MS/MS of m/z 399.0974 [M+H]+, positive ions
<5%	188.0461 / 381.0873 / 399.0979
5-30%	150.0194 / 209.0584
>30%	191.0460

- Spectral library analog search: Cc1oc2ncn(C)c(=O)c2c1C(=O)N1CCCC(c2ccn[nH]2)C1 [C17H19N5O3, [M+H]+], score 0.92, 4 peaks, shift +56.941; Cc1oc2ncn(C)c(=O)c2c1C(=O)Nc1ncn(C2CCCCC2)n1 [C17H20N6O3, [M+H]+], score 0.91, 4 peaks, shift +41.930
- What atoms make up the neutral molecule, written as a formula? C18H15ClN6O3
- SMILES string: Cc1oc2ncn(C)c(=O)c2c1C(=O)Nc1nc(-c2ccccc2Cl)nn1C
- Which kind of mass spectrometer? Bruker timsTOF Pro 2
- Which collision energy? 40 eV
- CCS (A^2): 189.1
